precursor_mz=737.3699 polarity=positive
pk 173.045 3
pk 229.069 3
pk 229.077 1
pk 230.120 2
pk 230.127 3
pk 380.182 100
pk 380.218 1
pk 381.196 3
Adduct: [2M+Na]+. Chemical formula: C17H23N7O2. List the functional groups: amide; lactam; pyrazole. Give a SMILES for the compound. CCN1C(=O)CC(C(=O)Nc2nncn2C2CC2)C1c1cnn(C)c1C. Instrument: Bruker timsTOF Pro 2. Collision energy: stepped 20/40/60 eV. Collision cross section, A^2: 280.8.
